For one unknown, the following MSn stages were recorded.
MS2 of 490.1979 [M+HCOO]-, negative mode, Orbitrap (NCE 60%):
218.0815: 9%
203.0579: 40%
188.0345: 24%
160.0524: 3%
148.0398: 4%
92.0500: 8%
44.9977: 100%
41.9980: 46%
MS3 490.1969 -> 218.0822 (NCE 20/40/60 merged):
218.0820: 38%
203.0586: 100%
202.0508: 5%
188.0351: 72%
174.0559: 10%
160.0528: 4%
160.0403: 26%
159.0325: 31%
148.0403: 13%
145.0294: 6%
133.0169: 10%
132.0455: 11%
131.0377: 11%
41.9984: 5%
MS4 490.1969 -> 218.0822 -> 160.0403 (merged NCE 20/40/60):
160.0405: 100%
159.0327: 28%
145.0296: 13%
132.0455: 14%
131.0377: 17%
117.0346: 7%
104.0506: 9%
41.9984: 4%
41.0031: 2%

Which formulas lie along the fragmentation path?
C27H28N3O6- -(C15H16N2O3)-> C12H12NO3- -(C3H6O)-> C9H6NO2-
1. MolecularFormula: C26H27N3O4
2. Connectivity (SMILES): COc1ccc(N2CC(NC(=O)NC(c3ccccc3)c3ccccc3)CC2=O)cc1OC
